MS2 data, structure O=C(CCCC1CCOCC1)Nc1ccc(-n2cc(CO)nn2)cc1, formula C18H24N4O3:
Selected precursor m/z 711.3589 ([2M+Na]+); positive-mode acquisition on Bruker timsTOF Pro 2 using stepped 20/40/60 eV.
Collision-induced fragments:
367.1744 100
Collision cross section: 257.1
